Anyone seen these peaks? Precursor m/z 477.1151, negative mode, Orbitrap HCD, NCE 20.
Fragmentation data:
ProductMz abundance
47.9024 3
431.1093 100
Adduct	[M+HCOO]-
Formula	C21H19ClF2N4O2
Fragments	431.1093 C21H18ClF2N4O2-
Smiles	O=C(CN1CCC2(CC1)N=C(c1cccc(F)c1)C(=O)N2)Nc1ccc(F)c(Cl)c1
